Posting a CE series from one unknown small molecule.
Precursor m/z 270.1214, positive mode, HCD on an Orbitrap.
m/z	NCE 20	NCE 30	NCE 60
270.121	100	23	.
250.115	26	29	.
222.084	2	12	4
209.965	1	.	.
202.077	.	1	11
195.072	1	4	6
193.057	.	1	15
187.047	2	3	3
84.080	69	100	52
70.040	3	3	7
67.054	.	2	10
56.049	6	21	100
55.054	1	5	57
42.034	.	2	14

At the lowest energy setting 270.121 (C13H15F3N3+) is the base peak; at the highest, 56.049 (C3H6N+) is.
adduct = [M+H]+
formula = C13H14F3N3
smiles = FC(F)(F)c1nc2ccccc2n1C1CCNCC1
